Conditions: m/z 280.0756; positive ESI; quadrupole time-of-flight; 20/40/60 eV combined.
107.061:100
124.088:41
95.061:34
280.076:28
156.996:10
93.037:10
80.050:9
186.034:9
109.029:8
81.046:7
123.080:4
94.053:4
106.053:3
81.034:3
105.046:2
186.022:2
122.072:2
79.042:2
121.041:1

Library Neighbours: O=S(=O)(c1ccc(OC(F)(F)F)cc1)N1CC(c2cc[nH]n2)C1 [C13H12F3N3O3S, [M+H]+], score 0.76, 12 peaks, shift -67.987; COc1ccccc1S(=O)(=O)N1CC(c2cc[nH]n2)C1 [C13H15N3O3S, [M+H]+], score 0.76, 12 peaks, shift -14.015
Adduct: [M+H]+
Neutral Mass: 279.0678
Formula: C12H13N3O3S
Smiles: O=S(=O)(c1ccccc1O)N1CC(c2cc[nH]n2)C1
Name: 2-{[3-(1H-pyrazol-3-yl)azetidin-1-yl]sulfonyl}phenol
